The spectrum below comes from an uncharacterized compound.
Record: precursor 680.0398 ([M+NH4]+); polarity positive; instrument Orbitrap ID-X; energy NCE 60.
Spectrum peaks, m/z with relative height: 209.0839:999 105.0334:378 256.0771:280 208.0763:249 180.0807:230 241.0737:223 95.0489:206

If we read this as [M+NH4]+, the neutral should be 680.0398 - 18.0338 = 662.0060 Da.
Allowing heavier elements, C25H14BrF11N2O2 fits at -0.5 ppm (RDBE 14).
The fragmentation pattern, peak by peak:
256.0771 C15H11FNO2+, loss of C10H7BrF10N2
209.0839 C14H11NO+, loss of C11H7BrF11N2O
180.0807 C13H10N+, loss of C12H8BrF11N2O2
105.0334 C7H5O+, loss of C18H13BrF11N3O; benzoyl
Candidate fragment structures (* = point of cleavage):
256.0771 *C(=O)c1cccc(N(C)C(=O)c2ccccc2)c1F
209.0839 *c1cccc(N(C)C(=O)c2ccccc2)c1*
105.0334 *C(=O)c1ccccc1
Assigned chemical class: Benzene and substituted derivatives / Anilides
What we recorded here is broflanilide, with formula C25H14BrF11N2O2 and SMILES CN(C(=O)c1ccccc1)c1cccc(C(=O)Nc2c(Br)cc(C(F)(C(F)(F)F)C(F)(F)F)cc2C(F)(F)F)c1F.
